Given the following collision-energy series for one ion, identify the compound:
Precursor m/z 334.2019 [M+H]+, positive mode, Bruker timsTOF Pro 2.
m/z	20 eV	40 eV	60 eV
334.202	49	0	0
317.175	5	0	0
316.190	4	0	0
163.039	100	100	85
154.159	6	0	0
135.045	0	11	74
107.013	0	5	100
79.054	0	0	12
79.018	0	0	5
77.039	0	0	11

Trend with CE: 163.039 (C9H7O3+) dominant early, 107.013 (C6H3O2+) dominant late.
Fragments	163.039 C9H7O3+; 135.045 C8H7O2+; 107.013 C6H3O2+; 79.054 C6H7+; 77.039 C6H5+
Formula	C19H27NO4
Smiles	O=C(NCC(CO)CC1CCCCC1)c1ccc2c(c1)OCCO2
Name	N-[2-(cyclohexylmethyl)-3-hydroxypropyl]-2,3-dihydro-1,4-benzodioxine-6-carboxamide
